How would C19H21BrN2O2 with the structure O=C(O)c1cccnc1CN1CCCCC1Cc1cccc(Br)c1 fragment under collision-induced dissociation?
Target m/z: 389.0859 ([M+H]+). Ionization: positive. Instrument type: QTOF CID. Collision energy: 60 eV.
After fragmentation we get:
#m/z	abundance %	Ion
168.9654	100	C7H6Br+
116.0627	29	C9H8+
136.0400	28	C7H6NO2+
108.0452	25	C6H6NO+
84.0812	24	C5H10N+
124.0400	23	C6H6NO2+
266.0542	20	C13H17BrN+
92.0508	19	C6H6N+
80.0504	19	C5H6N+
147.0559	18	C8H7N2O+
192.9656	14	C9H6Br+
129.0704	13	C10H9+
130.0784	10	C10H10+
120.0452	10	C7H6NO+
128.0627	9	C10H8+
115.0553	8	C9H7+
156.0939	7	C12H12+
141.0705	7
94.0659	6	C6H8N+
90.0465	6	C7H6+
Collision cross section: 175.9
